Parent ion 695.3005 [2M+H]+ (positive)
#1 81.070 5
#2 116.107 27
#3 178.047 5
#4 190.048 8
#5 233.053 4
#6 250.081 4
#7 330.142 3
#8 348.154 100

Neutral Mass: 347.1457
Formula: C15H20F3N3O3
Fragments: 233.053 C9H8F3N2O2+; 178.047 C7H7F3NO+; 116.107 C6H14NO+; 81.070 C6H9+
Rdbe: 6
Groups: alcohol; urea; pyridine; trifluoromethyl
Smiles: O=C(NCc1ccc(OCC(F)(F)F)nc1)NC1CCC(CO)C1
Name: 3-[(1S,3R)-3-(hydroxymethyl)cyclopentyl]-1-{[6-(2,2,2-trifluoroethoxy)pyridin-3-yl]methyl}urea
Instrument: Bruker timsTOF Pro 2
Collision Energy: 20/40/60 eV combined
Ccs: 254.4
